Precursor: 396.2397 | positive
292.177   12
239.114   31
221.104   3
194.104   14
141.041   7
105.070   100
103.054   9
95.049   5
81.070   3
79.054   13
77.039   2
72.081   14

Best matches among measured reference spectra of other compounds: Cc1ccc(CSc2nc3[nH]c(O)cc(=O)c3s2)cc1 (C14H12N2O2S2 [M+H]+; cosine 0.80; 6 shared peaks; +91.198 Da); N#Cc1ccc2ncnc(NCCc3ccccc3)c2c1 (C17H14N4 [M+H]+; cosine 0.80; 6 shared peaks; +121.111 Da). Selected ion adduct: [M+H]+. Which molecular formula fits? C22H29N5O2. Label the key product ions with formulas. 292.177 C14H22N5O2+, 194.104 C8H12N5O+, 105.070 C8H9+, 103.054 C8H7+, 95.049 C6H7O+, 81.070 C6H9+, 79.054 C6H7+, 72.081 C4H10N+. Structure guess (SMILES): C12(CCOC1)CCN(c1nnc(C(=O)N3CCCC3)n1CCc1ccccc1)C2. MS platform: Orbitrap ID-X. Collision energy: NCE 60%.
